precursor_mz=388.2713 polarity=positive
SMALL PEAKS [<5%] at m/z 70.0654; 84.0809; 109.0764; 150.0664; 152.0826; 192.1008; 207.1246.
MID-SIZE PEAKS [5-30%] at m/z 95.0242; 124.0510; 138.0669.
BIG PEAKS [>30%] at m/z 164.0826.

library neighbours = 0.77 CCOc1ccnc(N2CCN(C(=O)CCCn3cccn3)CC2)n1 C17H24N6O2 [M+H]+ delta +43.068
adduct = [M+H]+
candidate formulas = C13H35ClFN9O (+0.8 ppm), C21H33N5O2 (+1.5 ppm), C20H37NO6 (+5.0 ppm); 20 CHNOPSFCl formulas within 10 ppm
formula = C21H33N5O2
precursor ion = C21H34N5O2+
fragments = 164.0826 C8H10N3O+, 138.0669 C6H8N3O+, 95.0242 C4H3N2O+
groups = amide; tertiary amine; pyrrolidine
smiles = O=C(CN1CCCN(c2cncc(OCC3CCCC3)n2)CC1)N1CCCC1
instrument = Bruker timsTOF Pro 2
collision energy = 60 eV
ccs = 198.7
